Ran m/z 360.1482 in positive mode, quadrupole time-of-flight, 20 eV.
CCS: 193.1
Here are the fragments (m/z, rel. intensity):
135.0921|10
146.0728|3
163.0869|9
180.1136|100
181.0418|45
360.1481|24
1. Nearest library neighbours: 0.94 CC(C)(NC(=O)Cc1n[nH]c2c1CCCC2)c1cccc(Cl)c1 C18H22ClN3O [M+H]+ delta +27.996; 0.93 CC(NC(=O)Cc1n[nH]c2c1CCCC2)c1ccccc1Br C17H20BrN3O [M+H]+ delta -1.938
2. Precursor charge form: [M+H]+
3. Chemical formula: C19H22ClN3O2
4. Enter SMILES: O=C(Cc1n[nH]c2c1CCCC2)NC1CCCOc2c(Cl)cccc21
5. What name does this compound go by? N-(9-chloro-2,3,4,5-tetrahydro-1-benzoxepin-5-yl)-2-(4,5,6,7-tetrahydro-1H-indazol-3-yl)acetamide
